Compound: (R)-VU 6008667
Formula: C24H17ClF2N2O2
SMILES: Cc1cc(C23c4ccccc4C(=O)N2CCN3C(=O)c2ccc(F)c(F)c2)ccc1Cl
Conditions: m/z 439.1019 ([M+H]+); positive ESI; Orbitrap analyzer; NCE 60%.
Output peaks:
peaks = [(130.028, 24, "C8H4NO+"), (141.014, 100, "C7H3F2O+"), (184.057, 44, "C9H8F2NO+"), (256.053, 15, "C15H11ClNO+")]
